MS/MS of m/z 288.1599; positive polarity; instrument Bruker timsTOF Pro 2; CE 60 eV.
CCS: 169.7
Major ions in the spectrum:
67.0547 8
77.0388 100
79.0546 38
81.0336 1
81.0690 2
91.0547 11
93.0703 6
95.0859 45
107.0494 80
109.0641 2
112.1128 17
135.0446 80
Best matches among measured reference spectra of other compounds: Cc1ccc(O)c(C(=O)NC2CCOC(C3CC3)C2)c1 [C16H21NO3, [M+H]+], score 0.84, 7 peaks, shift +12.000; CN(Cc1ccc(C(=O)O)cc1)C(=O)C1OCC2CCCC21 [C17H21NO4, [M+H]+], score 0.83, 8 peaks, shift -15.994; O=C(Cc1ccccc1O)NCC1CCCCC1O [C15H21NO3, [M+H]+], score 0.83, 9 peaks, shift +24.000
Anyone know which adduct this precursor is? [M+H-NH3]+
Give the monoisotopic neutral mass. 304.1787
Give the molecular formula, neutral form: C17H24N2O3
Precursor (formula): C17H22NO3+
To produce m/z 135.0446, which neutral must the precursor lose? C9H15NO
Give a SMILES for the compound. Cc1ccc(O)c(C(=O)NC(CC(N)=O)C2CCCCC2)c1
